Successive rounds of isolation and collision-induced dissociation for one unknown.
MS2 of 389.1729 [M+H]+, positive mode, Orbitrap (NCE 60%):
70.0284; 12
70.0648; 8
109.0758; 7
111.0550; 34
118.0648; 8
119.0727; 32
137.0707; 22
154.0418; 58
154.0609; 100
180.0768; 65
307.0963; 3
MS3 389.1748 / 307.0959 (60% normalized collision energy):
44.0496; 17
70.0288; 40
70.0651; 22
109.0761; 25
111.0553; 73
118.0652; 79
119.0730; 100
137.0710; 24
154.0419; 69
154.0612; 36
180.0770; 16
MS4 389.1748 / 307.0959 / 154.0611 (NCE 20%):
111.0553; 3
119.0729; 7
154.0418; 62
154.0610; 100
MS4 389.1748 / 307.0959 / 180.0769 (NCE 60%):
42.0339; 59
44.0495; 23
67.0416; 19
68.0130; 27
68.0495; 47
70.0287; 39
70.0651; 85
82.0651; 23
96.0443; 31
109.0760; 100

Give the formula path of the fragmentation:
C20H26ClN4O2+, minus C6H10 gives C14H16ClN4O2+, minus C8H8ClN gives C6H8N3O2+
C20H26ClN4O2+, minus C6H10 gives C14H16ClN4O2+, minus C6H6ClN gives C8H10N3O2+
Proposed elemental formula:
C20H25ClN4O2
Top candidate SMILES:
O=c1cc(N2CCN(c3cccc(Cl)c3)CC2)[nH]c(=O)n1C1CCCCC1
